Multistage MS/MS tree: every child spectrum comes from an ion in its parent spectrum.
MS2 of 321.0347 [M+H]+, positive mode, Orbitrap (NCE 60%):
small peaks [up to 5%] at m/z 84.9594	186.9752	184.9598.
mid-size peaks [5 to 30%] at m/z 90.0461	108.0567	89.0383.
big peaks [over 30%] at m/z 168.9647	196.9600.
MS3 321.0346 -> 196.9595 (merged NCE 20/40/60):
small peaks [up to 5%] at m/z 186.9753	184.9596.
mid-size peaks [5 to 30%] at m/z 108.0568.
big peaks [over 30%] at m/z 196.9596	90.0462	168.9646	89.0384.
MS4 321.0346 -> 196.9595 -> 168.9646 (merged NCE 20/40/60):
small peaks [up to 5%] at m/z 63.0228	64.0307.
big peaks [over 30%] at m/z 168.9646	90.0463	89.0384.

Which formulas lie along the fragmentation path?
C13H14BrN4O+ -(C5H8N4)-> C8H6BrO+ -(CO)-> C7H6Br+
Q: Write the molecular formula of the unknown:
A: C13H13BrN4O
Q: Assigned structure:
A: Cc1c(Br)cccc1C(=O)N1CC(n2nccn2)C1
